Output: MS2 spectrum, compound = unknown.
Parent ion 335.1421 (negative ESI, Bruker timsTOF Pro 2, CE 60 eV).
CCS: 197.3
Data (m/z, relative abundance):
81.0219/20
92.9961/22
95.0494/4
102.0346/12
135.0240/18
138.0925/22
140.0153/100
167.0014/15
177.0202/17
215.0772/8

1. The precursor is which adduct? [M-H]-
2. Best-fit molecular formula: C17H21FN2O4
3. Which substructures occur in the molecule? amide; methoxy; benzene ring; aryl fluoride
4. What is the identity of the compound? N-(5-fluoro-2,4-dimethoxyphenyl)-4-methyl-2-(2-methylpropyl)-1,3-oxazole-5-carboxamide
5. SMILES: COc1cc(OC)c(NC(=O)c2oc(CC(C)C)nc2C)cc1F
